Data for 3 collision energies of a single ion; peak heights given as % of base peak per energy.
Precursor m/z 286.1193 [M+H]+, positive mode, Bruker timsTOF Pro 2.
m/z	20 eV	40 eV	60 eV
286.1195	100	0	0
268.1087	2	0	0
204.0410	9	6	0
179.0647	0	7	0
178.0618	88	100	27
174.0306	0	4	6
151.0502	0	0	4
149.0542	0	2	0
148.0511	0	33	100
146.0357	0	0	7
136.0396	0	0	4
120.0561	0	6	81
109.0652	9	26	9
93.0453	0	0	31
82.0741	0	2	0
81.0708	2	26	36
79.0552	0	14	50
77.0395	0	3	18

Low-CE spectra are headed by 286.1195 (C15H16N3O3+); high-CE spectra are headed by 148.0511 (C7H6N3O+).
Question: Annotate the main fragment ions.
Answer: 178.0618 C8H8N3O2+; 148.0511 C7H6N3O+; 120.0561 C6H6N3+; 109.0652 C7H9O+; 81.0708 C6H9+; 79.0552 C6H7+; 77.0395 C6H5+
Question: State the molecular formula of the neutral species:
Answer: C15H15N3O3
Question: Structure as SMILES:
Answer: O=C(Nc1nc2cc3c(cc2[nH]1)OCO3)C1C2CCCC21
